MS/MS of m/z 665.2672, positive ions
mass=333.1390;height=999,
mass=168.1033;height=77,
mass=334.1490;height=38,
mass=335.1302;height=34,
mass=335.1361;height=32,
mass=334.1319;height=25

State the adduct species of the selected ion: [2M+H]+. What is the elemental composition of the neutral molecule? C16H20N4O2S. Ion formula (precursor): C32H41N8O4S2+. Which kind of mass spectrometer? Bruker timsTOF Pro 2. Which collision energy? 20 eV. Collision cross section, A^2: 260.8.
